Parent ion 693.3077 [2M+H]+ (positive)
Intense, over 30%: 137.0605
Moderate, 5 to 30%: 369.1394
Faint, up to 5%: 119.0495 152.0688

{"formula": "C16H21F3N2O3", "smiles": "CCCc1occc1C(=O)N1CC(NC(C)=O)CCC1C(F)(F)F", "name": "N-[1-(2-propylfuran-3-carbonyl)-6-(trifluoromethyl)piperidin-3-yl]acetamide", "instrument": "Bruker timsTOF Pro 2", "collision_energy": "60 eV", "ccs": "243.5"}
